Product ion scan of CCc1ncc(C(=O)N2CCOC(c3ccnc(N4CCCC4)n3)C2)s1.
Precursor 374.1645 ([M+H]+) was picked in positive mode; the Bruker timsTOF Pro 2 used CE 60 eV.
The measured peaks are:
108.056 = 4.5 / 112.022 = 100.0 / 114.018 = 4.9 / 139.033 = 5.3 / 140.017 = 21.8 / 150.067 = 13.1 / 183.059 = 5.4 / 190.098 = 4.2 / 192.114 = 5.5
